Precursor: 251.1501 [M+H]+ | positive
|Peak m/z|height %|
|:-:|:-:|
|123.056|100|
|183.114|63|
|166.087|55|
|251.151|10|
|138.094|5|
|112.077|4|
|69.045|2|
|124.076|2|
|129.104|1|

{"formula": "C12H18N4O2", "fragments": "183.114 C9H15N2O2+, 166.087 C9H12NO2+, 138.094 C8H12NO+, 123.056 C6H7N2O+, 112.077 C6H10NO+", "groups": "amide; piperidine; pyrazole", "smiles": "NC(=O)C1CCCN(C(=O)CCn2cccn2)C1", "instrument": "Bruker timsTOF Pro 2", "collision_energy": "20 eV", "ccs": "151.9"}
